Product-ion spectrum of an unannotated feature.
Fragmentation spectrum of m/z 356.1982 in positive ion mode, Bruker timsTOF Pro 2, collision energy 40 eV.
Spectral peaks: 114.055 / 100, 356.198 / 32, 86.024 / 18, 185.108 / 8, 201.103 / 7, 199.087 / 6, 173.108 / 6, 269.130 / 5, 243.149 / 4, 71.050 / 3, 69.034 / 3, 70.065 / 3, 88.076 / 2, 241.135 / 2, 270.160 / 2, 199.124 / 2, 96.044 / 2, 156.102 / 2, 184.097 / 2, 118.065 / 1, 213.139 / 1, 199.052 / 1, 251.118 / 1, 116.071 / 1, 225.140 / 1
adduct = [M+H]+
formula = C20H25N3O3
smiles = Cc1nn(-c2ccccc2)c(C)c1C1OCCC1C(=O)N1CCC(O)C1
